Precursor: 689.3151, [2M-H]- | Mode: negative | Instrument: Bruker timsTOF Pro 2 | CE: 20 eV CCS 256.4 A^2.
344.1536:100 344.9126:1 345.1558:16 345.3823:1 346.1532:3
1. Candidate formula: C16H27NO5S
2. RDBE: 4
